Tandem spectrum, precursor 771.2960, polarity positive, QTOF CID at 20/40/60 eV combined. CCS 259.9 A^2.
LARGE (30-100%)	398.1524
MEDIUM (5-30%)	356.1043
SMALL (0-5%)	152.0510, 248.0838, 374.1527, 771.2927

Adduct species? [2M+H]+
What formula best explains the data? C20H20FN3O4
Annotated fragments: 356.1043 C18H15FN3O4+; 152.0510 C8H7FNO+
Sum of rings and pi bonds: 12
Annotation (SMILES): CC(C)Oc1ccc(F)cc1NCc1noc(C2COc3ccccc3O2)n1
